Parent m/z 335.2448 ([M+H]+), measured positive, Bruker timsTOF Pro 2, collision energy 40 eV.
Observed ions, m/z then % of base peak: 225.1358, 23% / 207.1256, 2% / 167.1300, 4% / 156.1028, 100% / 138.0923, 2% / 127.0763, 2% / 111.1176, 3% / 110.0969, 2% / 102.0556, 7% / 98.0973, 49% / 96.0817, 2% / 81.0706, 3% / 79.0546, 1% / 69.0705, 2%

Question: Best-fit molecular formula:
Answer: C18H30N4O2
Question: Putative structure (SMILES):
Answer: CCC1CCCCC1OCC(=O)N1CCCC(Cn2cncn2)C1
